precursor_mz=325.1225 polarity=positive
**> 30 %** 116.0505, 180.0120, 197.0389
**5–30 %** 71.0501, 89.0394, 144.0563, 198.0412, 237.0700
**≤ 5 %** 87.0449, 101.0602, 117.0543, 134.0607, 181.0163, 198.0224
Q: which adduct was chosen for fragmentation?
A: [M+H]+
Q: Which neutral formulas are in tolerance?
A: C15H20N2O4S (+2.6 ppm), C14H25ClO4S (-3.0 ppm), C15H23ClF2OS (+8.0 ppm); 60 CHNOPSFCl formulas within 10 ppm
Q: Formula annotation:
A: C15H20N2O4S
Q: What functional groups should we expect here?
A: nitrile; sulfonamide; benzene ring
Q: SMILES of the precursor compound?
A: Cc1cccc(S(=O)(=O)NC(C)COC2CCOC2)c1C#N
Q: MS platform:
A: Bruker timsTOF Pro 2
Q: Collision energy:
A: 40 eV
Q: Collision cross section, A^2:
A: 170.5
